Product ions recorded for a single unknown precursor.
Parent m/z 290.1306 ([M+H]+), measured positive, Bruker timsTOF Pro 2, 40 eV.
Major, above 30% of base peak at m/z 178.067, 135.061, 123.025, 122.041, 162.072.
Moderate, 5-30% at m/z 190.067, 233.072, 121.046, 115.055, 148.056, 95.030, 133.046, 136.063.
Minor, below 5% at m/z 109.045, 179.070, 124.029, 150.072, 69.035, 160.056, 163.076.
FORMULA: C15H16FN3O2
SMILES: C=CCNC(=O)NCCc1coc(-c2ccc(F)cc2)n1
NAME: 1-{2-[2-(4-fluorophenyl)-1,3-oxazol-4-yl]ethyl}-3-(prop-2-en-1-yl)urea
